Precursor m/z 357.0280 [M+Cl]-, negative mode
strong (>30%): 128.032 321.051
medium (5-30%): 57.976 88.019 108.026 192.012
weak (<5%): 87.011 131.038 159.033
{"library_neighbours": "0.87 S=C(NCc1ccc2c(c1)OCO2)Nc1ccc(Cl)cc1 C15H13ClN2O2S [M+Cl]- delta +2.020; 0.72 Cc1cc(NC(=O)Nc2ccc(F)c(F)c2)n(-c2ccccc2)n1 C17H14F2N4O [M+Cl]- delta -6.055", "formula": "C15H12F2N2O2S", "fragments": "321.051 C15H11F2N2O2S-, 192.012 C9H6NO2S-, 128.032 C6H4F2N-, 108.026 C6H3FN-, 88.019 C6H2N-, 87.011 C6HN-, 57.976 CNS-", "groups": "aniline nitrogen; benzene ring; aryl fluoride", "smiles": "Fc1cc(F)cc(NC(=S)NCc2ccc3c(c2)OCO3)c1", "instrument": "Orbitrap ID-X, MSn scans merged into one pseudo-MS2", "collision_energy": "stepped or merged NCE 15/20/40/60"}
